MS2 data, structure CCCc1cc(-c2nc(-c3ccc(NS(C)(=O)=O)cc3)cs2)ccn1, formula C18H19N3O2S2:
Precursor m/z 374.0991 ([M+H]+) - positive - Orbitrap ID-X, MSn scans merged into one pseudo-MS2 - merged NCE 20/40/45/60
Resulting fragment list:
abundant (over 30%) at m/z 295.1145 [C17H17N3S+], 268.1032, 147.0917.
less abundant (5 to 30%) at m/z 374.0997 [C18H20N3O2S2+], 266.0750 [C15H12N3S+], 239.0641 [C14H11N2S+], 121.0886 [C8H11N+], 121.0107, 118.0525, 92.0495 [C6H6N+].
low abundance (up to 5%) at m/z 153.0785, 148.0215, 106.0651 [C7H8N+], 104.0495 [C7H6N+], 93.0573 [C6H7N+], 65.0386.
